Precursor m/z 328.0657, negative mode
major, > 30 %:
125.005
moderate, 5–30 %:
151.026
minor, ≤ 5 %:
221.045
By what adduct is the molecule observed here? [M-H]-. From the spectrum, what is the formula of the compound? C17H15NO4S. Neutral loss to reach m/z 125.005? C11H9NO3. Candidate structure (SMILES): O=C(O)c1ccc(CNC(=O)C2CSc3ccccc3O2)cc1. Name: 4-{[(2,3-dihydro-1,4-benzoxathiin-2-yl)formamido]methyl}benzoic acid. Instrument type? Bruker timsTOF Pro 2. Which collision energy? 40 eV. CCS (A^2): 206.8.
